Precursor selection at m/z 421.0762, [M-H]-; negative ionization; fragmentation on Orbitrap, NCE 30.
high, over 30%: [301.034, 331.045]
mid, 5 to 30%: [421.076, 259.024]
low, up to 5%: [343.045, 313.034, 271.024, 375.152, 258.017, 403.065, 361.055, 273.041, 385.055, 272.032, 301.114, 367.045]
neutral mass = 422.0849
formula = C19H18O11
fragments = 343.045 C17H11O8-; 331.045 C16H11O8-; 313.034 C16H9O7-; 301.034 C15H9O7-; 259.024 C13H7O6-
neutral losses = C6H10O5 (an anhydrohexose) to 259.024
rdbe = 11
class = 1-benzopyrans
np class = Shikimates and Phenylpropanoids; Xanthones; Plant xanthones
smiles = OCC1OC(c2c(O)cc(O)c3c(=O)c4cc(O)c(O)cc4oc23)C(O)C(O)C1O
name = Isomangiferin
reported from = Iris domestica, Mangifera indica, among others
